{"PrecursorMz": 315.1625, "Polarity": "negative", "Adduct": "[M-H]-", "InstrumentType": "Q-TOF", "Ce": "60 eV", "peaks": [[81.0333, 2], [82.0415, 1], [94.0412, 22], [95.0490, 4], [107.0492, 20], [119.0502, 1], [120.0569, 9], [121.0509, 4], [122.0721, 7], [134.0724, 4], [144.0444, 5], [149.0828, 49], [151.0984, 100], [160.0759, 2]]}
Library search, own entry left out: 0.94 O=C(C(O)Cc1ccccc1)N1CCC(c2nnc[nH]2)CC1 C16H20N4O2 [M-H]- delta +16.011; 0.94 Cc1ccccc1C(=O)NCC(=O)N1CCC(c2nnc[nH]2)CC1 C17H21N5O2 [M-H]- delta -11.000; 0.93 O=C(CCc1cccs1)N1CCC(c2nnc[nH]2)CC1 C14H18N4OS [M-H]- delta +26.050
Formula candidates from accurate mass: C13H26F2O6 (+0.1 ppm), C17H21FN4O (-0.5 ppm), C19H24O4 (+7.3 ppm), C17H26F2OS (+8.0 ppm); 26 CHNOPSFCl formulas within 10 ppm
Proposed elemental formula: C17H21FN4O
Chemical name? 3-(2-fluorophenyl)-1-[4-(4H-1,2,4-triazol-3-yl)piperidin-1-yl]butan-1-one
Assigned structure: CC(CC(=O)N1CCC(c2nnc[nH]2)CC1)c1ccccc1F
